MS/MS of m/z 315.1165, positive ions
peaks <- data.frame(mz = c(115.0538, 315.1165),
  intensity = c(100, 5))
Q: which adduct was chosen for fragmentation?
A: [M+H]+
Q: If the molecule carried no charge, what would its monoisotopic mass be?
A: 314.1089
Q: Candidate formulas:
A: C17H15F5 (-0.5 ppm), C17H18N2O2S (+1.0 ppm), C14H22ClF3S (+3.0 ppm), C12H19ClN6S (+3.8 ppm), C16H23ClO2S (-4.8 ppm); 25 CHNOPSFCl formulas within 5 ppm
Q: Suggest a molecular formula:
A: C17H18N2O2S
Q: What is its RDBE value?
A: 10
Q: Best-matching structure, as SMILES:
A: NS(=O)(=O)c1ccc(CCNCC#Cc2ccccc2)cc1
Q: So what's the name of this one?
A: 4-{2-[(3-phenyl-2-propynyl)amino]ethyl}benzenesulfonamide
Q: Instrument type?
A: Orbitrap ID-X
Q: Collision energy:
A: NCE 20
